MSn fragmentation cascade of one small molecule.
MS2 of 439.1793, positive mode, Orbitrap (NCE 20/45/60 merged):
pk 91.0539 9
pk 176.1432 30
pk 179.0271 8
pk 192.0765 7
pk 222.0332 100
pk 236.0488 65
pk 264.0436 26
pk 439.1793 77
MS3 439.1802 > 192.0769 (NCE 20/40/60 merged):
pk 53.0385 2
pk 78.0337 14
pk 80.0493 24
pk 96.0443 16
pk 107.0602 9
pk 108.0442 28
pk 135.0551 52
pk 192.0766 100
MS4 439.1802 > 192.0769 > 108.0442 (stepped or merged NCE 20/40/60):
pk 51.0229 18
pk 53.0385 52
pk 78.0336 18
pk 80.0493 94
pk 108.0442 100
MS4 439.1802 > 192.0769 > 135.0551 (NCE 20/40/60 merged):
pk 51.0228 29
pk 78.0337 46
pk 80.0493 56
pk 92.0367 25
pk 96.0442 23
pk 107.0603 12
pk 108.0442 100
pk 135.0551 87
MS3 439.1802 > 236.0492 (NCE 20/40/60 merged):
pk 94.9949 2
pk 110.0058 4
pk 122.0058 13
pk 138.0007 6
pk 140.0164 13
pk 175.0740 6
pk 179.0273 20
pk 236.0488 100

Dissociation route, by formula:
C23H27N4O3S+ -(C14H17NOS)-> C9H10N3O2+ -(C3H4N2O)-> C6H6NO+
C23H27N4O3S+ -(C14H17NOS)-> C9H10N3O2+ -(C2H3NO)-> C7H7N2O+
Question: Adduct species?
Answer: [M+H]+
Question: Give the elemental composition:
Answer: C23H26N4O3S
Question: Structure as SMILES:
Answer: Cn1c(=O)c2c(SCC(=O)N3CCC(Cc4ccccc4)CC3)ccnc2n(C)c1=O
